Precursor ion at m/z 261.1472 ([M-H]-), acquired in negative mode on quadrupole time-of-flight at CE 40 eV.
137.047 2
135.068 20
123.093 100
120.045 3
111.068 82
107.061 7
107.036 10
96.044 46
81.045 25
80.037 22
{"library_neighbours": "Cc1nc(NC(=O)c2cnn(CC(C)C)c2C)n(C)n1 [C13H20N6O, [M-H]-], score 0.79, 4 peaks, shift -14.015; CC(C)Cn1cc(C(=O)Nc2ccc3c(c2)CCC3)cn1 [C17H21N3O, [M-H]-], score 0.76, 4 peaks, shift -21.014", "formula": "C12H18N6O", "precursor_ion": "C12H17N6O-", "groups": "amide, pyrazole", "smiles": "c1(C)nc(NC(=O)c2cc(CC(C)C)n[nH]2)n(C)n1", "name": "N-(1,3-dimethyl-1H-1,2,4-triazol-5-yl)-3-(2-methylpropyl)-1H-pyrazole-5-carboxamide"}
